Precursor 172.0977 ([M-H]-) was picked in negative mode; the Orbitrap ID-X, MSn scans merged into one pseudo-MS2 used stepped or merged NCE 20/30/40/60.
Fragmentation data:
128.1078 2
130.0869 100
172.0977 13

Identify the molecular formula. C8H15NO3. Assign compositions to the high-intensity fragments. 130.0869 C6H12NO2-. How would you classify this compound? Carboxylic acids and derivatives / Amino acids, peptides, and analogues. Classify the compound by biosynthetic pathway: Amino acids and Peptides > Small peptides. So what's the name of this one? N-Acetyl-L-leucine. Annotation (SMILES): C(=O)(O)C(CC(C)C)NC(C)=O. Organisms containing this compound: Phaseolus vulgaris, Mus musculus.
